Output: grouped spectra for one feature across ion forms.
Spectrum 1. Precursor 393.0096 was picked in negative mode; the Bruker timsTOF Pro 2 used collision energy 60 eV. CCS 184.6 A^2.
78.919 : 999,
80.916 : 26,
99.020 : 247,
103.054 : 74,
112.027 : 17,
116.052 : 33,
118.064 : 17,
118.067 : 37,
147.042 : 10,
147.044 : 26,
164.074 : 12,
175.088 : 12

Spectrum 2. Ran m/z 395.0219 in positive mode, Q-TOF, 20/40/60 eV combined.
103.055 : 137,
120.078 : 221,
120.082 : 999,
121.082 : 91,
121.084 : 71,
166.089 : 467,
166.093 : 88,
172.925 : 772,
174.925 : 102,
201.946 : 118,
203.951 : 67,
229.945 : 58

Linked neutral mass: 394.0169 from 393.0096 as [M-H]-, 394.0146 from 395.0219 as [M+H]+
Elemental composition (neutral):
C16H15BrN2O5
Main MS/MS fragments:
from the [M-H]- precursor, 118.067 C8H8N-; 116.052 C8H6N-; 103.054 C8H7-; 99.020 C3H3N2O2-; 78.919 Br-
Best-matching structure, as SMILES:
O=C(CNC(=O)c1ccc(Br)o1)NC(Cc1ccccc1)C(=O)O
Compound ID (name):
2-{2-[(5-bromofuran-2-yl)formamido]acetamido}-3-phenylpropanoic acid
